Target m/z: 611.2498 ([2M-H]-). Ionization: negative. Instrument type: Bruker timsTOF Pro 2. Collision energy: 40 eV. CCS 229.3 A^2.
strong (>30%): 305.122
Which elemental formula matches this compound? C15H16F2N4O
Fragment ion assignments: 305.122 C15H15F2N4O-
